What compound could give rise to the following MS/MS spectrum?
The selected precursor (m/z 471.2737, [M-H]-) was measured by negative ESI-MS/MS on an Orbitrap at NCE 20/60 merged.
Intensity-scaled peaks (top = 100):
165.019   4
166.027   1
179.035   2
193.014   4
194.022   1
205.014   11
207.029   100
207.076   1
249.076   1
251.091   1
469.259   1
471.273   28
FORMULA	C28H40O6
GROUPS	aldehyde, phenol, alcohol, benzene ring
SMILES	CC(C)CC(c1c(O)c(C=O)c(O)c(C=O)c1O)C1(C)CCC2C1C1C(CCC2(C)O)C1(C)C
REPORTED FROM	Eucalyptus globulus, Eucalyptus macrocarpa and 3 more
